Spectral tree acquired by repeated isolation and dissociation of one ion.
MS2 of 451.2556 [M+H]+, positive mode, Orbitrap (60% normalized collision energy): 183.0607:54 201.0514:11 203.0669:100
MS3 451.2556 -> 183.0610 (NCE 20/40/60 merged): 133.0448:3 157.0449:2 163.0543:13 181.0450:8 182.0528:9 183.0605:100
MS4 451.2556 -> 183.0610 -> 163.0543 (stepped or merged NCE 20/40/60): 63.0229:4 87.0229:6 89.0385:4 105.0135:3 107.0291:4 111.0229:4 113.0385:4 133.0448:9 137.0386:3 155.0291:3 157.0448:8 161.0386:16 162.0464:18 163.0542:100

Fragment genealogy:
C28H33F2N2O+ -(C15H25FN2O)-> C13H8F+ -(FH)-> C13H7+
- Based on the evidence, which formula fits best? C28H32F2N2O
- Structure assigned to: Vanoxerine
- Proposed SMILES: Fc1ccc(C(OCCN2CCN(CCCc3ccccc3)CC2)c2ccc(F)cc2)cc1
